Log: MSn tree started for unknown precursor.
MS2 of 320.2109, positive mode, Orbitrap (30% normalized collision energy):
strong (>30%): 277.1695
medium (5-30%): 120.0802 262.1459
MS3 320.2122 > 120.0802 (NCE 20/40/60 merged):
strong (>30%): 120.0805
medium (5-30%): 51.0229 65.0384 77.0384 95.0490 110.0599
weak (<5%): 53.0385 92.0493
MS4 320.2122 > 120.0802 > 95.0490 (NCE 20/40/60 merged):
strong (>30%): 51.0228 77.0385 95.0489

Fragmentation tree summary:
C21H26N3+ -(C13H16N2)-> C8H10N+
1. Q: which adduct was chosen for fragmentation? [M+H]+
2. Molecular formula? C21H25N3
3. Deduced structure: C(Cc1ccc(C)nc1)n1c2c(c3cc(C)ccc31)CN(C)CC2
4. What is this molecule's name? Dimebolin
